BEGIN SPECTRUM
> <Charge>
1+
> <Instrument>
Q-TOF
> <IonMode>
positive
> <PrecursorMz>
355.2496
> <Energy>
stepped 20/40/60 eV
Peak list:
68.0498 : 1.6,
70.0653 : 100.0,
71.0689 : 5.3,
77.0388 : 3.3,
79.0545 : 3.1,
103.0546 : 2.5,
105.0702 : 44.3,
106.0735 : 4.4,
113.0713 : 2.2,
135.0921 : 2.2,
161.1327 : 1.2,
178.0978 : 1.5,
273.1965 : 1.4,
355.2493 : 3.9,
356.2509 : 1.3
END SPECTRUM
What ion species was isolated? [M+H]+
Determine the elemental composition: C21H30N4O
What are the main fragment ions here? 105.0702 C8H9+, 77.0388 C6H5+, 70.0653 C4H8N+
Key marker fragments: 77.0388 = phenyl; 70.0653 = pyrrolinium (proline/pyrrolidine immonium)
Q: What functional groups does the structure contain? urea; benzene ring; pyrrolidine; pyrazole
Identify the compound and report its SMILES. Cc1ccccc1C(CC(C)C)NC(=O)N1CCCC1c1cnn(C)c1
